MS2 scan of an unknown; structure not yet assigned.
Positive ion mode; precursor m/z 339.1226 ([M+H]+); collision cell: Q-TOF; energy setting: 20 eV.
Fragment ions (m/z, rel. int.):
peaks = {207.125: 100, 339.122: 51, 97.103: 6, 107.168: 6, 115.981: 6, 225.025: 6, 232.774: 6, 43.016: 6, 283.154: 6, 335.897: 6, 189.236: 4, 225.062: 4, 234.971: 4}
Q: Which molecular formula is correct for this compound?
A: C13H18N6O3S
Q: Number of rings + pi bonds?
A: 8
Q: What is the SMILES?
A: Cc1cc(N2CCCC(NS(=O)(=O)c3c[nH]cn3)C2=O)n(C)n1
